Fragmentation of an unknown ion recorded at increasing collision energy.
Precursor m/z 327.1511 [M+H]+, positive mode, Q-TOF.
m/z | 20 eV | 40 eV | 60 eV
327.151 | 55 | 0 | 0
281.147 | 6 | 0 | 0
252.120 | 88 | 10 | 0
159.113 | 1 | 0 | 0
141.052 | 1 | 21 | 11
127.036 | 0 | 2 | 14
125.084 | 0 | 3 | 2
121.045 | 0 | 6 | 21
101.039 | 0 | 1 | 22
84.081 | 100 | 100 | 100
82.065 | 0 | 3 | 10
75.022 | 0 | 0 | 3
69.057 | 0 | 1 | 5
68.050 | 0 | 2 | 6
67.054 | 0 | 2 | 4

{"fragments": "252.120 C14H16F2NO+, 141.052 C8H7F2+, 127.036 C7H5F2+, 121.045 C8H6F+, 101.039 C8H5+, 84.081 C5H10N+", "formula": "C16H20F2N2O3", "smiles": "CC1(NCC(=O)O)CCN(C(=O)CCc2cc(F)ccc2F)C1", "name": "2-({1-[3-(2,5-difluorophenyl)propanoyl]-3-methylpyrrolidin-3-yl}amino)acetic acid"}
